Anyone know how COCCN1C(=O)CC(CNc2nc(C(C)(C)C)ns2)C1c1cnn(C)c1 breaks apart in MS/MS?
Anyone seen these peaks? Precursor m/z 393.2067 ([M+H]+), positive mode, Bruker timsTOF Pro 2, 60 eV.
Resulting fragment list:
94.066|27; 95.061|34; 116.053|18; 121.077|100; 133.077|51; 149.073|20; 161.072|14; 170.075|67
Ion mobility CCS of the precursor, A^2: 193.6
